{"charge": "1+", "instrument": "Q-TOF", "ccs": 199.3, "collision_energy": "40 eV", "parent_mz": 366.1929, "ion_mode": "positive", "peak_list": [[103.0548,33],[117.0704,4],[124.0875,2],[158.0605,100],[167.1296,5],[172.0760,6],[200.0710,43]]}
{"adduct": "[M+H]+", "formula": "C20H23N5O2", "smiles": "Cn1cc(N2CCN(C(=O)CCc3ncc(-c4ccccc4)o3)CC2)cn1"}
